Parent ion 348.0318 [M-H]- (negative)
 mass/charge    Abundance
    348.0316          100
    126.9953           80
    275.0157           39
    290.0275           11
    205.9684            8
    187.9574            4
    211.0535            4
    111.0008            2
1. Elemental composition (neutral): C13H16ClNO6S
2. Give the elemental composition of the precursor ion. C13H15ClNO6S-
3. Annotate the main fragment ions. 290.0275 C11H13ClNO4S-; 275.0157 C11H12ClO4S-; 205.9684 C6H5ClNO3S-; 187.9574 C6H3ClNO2S-; 126.9953 C6H4ClO-
4. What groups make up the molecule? carboxylic acid, sulfonamide, benzene ring, aryl chloride
5. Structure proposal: O=C(O)CNS(=O)(=O)c1cc(Cl)ccc1OCC1CCOC1
6. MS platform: Bruker timsTOF Pro 2
7. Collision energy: stepped 20/40/60 eV
8. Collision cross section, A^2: 175.5
